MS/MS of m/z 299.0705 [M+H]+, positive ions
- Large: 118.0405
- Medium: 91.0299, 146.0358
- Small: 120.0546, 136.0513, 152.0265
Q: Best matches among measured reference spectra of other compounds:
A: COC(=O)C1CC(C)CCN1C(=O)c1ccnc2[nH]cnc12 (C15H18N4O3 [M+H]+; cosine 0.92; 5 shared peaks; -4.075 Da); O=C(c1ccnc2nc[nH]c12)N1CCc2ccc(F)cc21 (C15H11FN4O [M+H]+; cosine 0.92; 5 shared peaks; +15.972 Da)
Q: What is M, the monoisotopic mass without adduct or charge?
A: 298.0621
Q: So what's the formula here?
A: C15H11ClN4O
Q: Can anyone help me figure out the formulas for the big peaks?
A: 118.0405 C6H4N3+
Q: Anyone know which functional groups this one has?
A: amide; benzene ring; pyridine; imidazole; aryl chloride
Q: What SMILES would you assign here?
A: c12c(Cl)cccc1N(C(=O)c1ccnc3[nH]cnc13)CC2
Q: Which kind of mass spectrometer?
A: Bruker timsTOF Pro 2
Q: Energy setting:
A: 60 eV
